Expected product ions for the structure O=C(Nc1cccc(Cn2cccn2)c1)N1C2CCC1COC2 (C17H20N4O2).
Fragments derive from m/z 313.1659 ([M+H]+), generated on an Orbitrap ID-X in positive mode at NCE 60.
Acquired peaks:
56.0492: 4 = C3H6N+;
79.0539: 4 = C6H7+;
82.0648: 95 = C5H8N+;
84.0440: 18 = C4H6NO+;
84.0805: 6 = C5H10N+;
96.0803: 4 = C6H10N+;
104.0490: 5 = C7H6N+;
106.0649: 6 = C7H8N+;
112.0753: 70 = C6H10NO+;
114.0910: 13 = C6H12NO+;
132.0440: 100 = C8H6NO+
